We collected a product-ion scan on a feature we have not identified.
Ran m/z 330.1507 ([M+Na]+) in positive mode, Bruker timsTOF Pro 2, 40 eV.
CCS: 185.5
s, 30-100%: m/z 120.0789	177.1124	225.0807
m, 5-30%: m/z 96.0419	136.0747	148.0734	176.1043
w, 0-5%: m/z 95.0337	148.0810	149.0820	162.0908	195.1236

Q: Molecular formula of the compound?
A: C17H25NO2S
Q: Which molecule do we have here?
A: N-cyclohexyl-2-[(2-methylphenyl)methanesulfinyl]propanamide
Q: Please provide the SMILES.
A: C1CCCC(NC(=O)C(C)S(=O)Cc2ccccc2C)C1
